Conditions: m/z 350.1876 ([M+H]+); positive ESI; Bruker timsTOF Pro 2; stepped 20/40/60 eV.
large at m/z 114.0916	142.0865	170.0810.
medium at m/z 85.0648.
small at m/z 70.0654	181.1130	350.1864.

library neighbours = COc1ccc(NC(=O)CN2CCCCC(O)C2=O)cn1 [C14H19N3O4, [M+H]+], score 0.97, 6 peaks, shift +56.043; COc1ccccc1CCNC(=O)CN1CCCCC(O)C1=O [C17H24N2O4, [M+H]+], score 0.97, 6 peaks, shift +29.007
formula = C18H24FN3O3
name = 1-{2-[4-(4-fluorophenyl)piperazin-1-yl]-2-oxoethyl}-3-hydroxyazepan-2-one
smiles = C1(=O)C(O)CCCCN1CC(=O)N1CCN(c2ccc(F)cc2)CC1
